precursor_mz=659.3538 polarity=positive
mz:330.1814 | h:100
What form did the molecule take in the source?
[2M+H]+
Write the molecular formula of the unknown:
C18H23N3O3
What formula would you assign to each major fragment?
330.1814 C18H24N3O3+
Which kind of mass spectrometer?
Bruker timsTOF Pro 2
Collision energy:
20 eV
CCS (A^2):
244.8
